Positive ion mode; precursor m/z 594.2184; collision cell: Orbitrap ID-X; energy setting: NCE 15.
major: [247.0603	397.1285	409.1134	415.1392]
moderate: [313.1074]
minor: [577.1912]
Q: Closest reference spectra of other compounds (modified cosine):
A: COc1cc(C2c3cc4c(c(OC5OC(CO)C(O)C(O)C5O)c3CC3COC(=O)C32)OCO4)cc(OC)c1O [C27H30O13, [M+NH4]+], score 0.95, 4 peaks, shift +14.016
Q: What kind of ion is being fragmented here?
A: [M+NH4]+
Q: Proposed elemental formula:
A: C28H32O13
Q: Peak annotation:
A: 409.1134 C19H21O10+, 397.1285 C22H21O7+, 247.0603 C13H11O5+
Q: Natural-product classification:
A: Shikimates and Phenylpropanoids > Lignans > Arylnaphthalene and aryltetralin lignans
Q: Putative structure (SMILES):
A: COc1cc(C2c3cc4c(c(OC5OC(CO)C(O)C(O)C5O)c3CC3COC(=O)C32)OCO4)cc(OC)c1OC
Q: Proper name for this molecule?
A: (-)-beta-Peltatin-5-o-beta-D-glucopyranoside
